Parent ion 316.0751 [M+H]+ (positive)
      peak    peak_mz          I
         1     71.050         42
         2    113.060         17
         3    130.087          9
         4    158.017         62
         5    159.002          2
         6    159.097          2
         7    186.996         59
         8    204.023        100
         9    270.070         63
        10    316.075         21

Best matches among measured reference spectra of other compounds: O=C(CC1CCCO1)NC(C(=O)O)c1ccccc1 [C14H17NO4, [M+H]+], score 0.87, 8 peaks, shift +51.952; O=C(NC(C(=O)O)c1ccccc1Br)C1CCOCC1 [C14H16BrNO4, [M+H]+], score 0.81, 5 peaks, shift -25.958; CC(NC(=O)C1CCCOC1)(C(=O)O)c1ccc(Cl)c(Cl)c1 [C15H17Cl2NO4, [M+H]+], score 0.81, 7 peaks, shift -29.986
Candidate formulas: C14H15ClFNO4 (+1.5 ppm), C10H8F3N7O2 (-4.2 ppm), C15H16ClF2NS (+5.8 ppm), C12H12ClF2N5O (-6.4 ppm); 64 CHNOPSFCl formulas within 10 ppm
Which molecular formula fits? C14H15ClFNO4
Which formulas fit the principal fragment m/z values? 270.070 C13H14ClFNO2+, 204.023 C8H8ClFNO2+, 186.996 C8H5ClFO2+, 158.017 C7H6ClFN+, 71.050 C4H7O+
SMILES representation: c1(C(NC(=O)CC2CCCO2)C(=O)O)ccc(Cl)c(F)c1
Instrument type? Bruker timsTOF Pro 2
CE: 20 eV
Collision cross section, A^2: 172.8
